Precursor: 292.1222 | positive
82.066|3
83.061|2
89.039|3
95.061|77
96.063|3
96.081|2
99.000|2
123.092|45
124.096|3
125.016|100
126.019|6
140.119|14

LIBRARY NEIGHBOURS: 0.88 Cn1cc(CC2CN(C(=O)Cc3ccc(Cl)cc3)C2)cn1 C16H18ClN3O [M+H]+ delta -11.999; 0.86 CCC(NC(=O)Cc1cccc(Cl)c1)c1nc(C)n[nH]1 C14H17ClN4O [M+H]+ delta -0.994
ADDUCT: [M+H]+
FORMULA: C15H18ClN3O
FRAGMENTS: 140.119 C7H14N3+, 125.016 C7H6Cl+, 123.092 C7H11N2+, 95.061 C5H7N2+, 82.066 C5H8N+
SMILES: Cn1cc(CCCNC(=O)Cc2ccc(Cl)cc2)cn1
INSTRUMENT: Bruker timsTOF Pro 2
COLLISION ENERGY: 40 eV
